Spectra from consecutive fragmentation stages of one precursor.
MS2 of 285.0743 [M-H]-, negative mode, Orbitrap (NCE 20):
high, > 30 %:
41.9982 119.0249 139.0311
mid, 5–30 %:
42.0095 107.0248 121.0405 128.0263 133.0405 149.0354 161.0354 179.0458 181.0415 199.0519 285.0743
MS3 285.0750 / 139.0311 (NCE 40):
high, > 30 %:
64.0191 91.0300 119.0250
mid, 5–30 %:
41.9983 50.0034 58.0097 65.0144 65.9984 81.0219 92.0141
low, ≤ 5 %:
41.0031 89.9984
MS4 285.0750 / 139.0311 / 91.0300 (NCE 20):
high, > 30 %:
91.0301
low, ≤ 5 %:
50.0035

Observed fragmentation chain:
C9H10FN6O4-, minus C3H6N4O3 gives C6H4FN2O-, minus CHFO gives C5H3N2-
formula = C9H11FN6O4
name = 3'-Azido-3'-deoxy-5-fluorocytidine
smiles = [N-]=[N+]=NC1C(CO)OC(n2cc(F)c(N)nc2=O)C1O
